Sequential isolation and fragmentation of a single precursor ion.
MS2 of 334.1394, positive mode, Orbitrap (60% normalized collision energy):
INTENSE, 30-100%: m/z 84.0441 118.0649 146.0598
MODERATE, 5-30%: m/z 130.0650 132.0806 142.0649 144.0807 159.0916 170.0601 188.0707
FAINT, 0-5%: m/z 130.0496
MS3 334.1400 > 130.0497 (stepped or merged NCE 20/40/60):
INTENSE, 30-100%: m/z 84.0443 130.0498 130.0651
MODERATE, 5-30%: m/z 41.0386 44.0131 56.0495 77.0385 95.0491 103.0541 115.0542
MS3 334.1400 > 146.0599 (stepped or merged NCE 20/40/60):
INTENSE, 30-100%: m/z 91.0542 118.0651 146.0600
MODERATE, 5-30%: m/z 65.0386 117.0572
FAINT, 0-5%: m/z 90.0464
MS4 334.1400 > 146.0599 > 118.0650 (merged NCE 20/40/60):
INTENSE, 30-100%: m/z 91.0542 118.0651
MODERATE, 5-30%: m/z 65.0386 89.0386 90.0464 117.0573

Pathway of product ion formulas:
C16H20N3O5+ -(C11H12N2O2)-> C5H8NO3+
1. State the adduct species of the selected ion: [M+H]+
2. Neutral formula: C16H19N3O5
3. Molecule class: Carboxylic acids and derivatives / Amino acids, peptides, and analogues
4. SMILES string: NC(CCC(=O)NC(Cc1c[nH]c2ccccc12)C(=O)O)C(=O)O
5. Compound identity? Bestim
